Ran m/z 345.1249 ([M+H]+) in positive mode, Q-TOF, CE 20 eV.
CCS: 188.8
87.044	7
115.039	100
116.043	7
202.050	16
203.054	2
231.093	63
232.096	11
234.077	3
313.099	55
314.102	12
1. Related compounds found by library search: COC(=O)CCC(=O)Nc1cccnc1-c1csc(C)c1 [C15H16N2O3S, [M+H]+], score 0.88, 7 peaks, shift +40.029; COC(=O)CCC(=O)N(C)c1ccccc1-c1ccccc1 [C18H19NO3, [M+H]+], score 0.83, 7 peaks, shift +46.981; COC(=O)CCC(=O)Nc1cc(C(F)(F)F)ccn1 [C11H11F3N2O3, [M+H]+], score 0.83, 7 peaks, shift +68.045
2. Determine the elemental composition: C18H17FN2O4
3. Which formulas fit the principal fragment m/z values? 313.099 C17H14FN2O3+, 231.093 C13H12FN2O+, 202.050 C11H8NO3+, 115.039 C5H7O3+, 87.044 C4H7O2+
4. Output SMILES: c1ccc(NC(=O)c2cccc(NC(=O)CCC(=O)OC)c2)cc1F
